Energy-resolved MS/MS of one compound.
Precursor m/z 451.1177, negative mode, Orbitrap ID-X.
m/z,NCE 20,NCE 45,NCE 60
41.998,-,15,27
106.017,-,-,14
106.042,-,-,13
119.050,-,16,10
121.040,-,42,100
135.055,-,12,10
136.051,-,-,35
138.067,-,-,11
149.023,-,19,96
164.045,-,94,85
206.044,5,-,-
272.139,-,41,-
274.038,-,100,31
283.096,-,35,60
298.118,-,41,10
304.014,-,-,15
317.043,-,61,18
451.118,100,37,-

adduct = [M-H]-
formula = C23H21ClN4O4
smiles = COc1ccccc1CCNC(=O)c1cn(C)c2c(=O)n(-c3ccc(Cl)cc3)c(=O)[nH]c12
